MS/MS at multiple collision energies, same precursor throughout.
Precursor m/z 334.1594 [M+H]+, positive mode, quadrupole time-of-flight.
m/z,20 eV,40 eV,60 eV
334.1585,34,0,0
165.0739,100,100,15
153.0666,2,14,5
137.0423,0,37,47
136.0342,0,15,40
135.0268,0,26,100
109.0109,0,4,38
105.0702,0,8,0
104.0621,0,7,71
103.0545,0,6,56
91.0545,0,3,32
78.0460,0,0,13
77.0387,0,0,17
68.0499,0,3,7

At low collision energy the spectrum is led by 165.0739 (C10H13S+); at high energy, 135.0268 (C8H7S+) takes over.
Which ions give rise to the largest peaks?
165.0739 C10H13S+; 153.0666 C7H9N2O2+; 137.0423 C8H9S+; 136.0342 C8H8S+; 135.0268 C8H7S+; 109.0109 C6H5S+; 104.0621 C8H8+; 103.0545 C8H7+
Neutral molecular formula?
C17H23N3O2S
What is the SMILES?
c1(CNC(=O)NC(C)c2ccc(SCC)cc2)c(C)noc1C
Record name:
3-[(3,5-dimethyl-1,2-oxazol-4-yl)methyl]-1-{1-[4-(ethylsulfanyl)phenyl]ethyl}urea
